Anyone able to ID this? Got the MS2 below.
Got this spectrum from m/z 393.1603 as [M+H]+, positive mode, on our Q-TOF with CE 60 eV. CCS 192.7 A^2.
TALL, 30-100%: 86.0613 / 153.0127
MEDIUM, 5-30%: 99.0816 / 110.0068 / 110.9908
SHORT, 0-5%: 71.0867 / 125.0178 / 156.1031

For [M+H]+ the neutral molecule weighs 393.1603 - 1.0073 = 392.1530.
Elemental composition C18H24N4O4S (+3.1 ppm, RDBE 9), picked from 132 formulas within 10 ppm.
Candidate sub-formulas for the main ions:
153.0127 C6H5N2OS+, loss of C12H20N2O3
99.0816 C6H11O+, loss of C12H14N4O3S
86.0613 C4H8NO+, loss of C14H17N3O3S
Everything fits 3,3-dimethyl-N-(2-oxo-2-{3-[5-(thiophen-2-yl)-1,3,4-oxadiazol-2-yl]morpholin-4-yl}ethyl)butanamide, C18H24N4O4S, SMILES CC(C)(C)CC(=O)NCC(=O)N1CCOCC1c1nnc(-c2cccs2)o1.
